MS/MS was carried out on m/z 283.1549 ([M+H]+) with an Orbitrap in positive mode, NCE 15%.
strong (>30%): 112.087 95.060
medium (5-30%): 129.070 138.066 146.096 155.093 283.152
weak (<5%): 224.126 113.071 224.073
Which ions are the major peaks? 129.070 C10H9+; 112.087 C5H10N3+; 95.060 C5H7N2+
Which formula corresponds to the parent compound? C16H18N4O
What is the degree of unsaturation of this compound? 10
Structure, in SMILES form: Cn1ccc(CNC(=O)N2C3CCC2c2ccccc23)n1
